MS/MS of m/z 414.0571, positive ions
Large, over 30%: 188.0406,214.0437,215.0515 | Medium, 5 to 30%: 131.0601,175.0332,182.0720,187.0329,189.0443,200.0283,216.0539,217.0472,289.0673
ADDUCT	[M+H]+
NEUTRAL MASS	413.0504
FORMULA	C19H15N3O4S2
SMILES	c1cc(C(=O)O)cc(S(=O)(=O)Nc2ccc(-c3cn4ccsc4n3)cc2)c1C
INSTRUMENT	Bruker timsTOF Pro 2
COLLISION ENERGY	60 eV
CCS	189.6
